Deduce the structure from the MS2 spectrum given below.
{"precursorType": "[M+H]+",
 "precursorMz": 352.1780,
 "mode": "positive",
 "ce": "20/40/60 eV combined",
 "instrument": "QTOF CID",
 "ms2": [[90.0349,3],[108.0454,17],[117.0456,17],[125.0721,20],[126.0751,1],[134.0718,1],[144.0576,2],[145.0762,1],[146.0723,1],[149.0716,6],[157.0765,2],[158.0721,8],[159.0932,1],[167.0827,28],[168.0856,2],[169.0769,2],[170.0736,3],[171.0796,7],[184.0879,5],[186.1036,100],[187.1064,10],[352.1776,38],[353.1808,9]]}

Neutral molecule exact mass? 351.1695. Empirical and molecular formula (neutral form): C19H21N5O2. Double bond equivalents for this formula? 12. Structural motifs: amide, aniline nitrogen, nitrile, pyridine, pyrrolidine. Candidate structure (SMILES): CC(=O)NCc1cc(OC2CCN(c3ccc(C#N)c(C)n3)C2)ccn1. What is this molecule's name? N-[(4-{[1-(5-cyano-6-methylpyridin-2-yl)pyrrolidin-3-yl]oxy}pyridin-2-yl)methyl]acetamide.
